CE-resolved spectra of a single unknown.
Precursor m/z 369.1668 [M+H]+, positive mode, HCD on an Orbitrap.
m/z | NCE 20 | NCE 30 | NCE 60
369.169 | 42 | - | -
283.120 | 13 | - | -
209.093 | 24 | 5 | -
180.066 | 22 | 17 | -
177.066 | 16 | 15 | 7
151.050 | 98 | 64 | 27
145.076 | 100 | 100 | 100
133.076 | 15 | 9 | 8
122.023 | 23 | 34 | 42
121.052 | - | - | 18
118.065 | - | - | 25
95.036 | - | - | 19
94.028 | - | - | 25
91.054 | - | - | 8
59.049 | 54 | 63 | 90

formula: C18H20N6O3
smiles: COCCOc1cc(C(=O)NCc2nnnn2-c2ccc(C)cc2)ccn1
